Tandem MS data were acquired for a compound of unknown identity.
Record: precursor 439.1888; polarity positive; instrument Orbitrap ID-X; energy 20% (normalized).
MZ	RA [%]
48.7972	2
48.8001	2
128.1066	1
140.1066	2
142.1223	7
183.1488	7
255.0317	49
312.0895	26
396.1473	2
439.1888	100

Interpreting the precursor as [M+H]+ gives M = 439.1888 - 1.0073, i.e. 438.1815 Da.
Mass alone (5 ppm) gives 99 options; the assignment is C24H27ClN4O2, error -1.7 ppm, RDBE 13.
So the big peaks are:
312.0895 C17H15ClN3O+, loss of C7H13NO
255.0317 C14H8ClN2O+, loss of C10H20N2O
183.1488 C10H19N2O+, loss of C14H9ClN2O
142.1223 C8H16NO+, loss of C16H12ClN3O
Fragment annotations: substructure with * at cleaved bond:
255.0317 *C(=O)c1ccc2ncn(-c3ccc(Cl)cc3)c2c1
183.1488 *N1CCCN(CC2CCCO2)CC1
Answer: C24H27ClN4O2, O=C(c1ccc2ncn(-c3ccc(Cl)cc3)c2c1)N1CCCN(CC2CCCO2)CC1
